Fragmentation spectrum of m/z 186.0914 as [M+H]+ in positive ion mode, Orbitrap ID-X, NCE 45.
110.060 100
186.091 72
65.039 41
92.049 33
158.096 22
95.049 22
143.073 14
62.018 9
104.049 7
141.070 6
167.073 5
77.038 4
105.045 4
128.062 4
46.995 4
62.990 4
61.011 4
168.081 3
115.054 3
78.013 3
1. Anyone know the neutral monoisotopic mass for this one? 185.0841
2. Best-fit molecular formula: C12H11NO
3. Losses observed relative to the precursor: H2O (water) to 168.081; CO (carbon monoxide) to 158.096
4. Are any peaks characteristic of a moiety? 77.038 = phenyl
5. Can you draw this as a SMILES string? Cc1ccc(=O)n(-c2ccccc2)c1
6. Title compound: Pirfenidone
